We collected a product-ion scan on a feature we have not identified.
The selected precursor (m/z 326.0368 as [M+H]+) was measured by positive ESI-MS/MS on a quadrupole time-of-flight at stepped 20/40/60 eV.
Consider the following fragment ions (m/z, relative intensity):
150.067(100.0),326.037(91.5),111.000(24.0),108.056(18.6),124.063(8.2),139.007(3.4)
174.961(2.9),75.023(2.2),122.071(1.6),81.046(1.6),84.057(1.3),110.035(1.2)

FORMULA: C13H12ClN3O3S
GROUPS: sulfonamide, benzene ring, pyrimidine, aryl chloride
SMILES: Cc1cc(=O)n2c(n1)N(S(=O)(=O)c1ccc(Cl)cc1)CC2
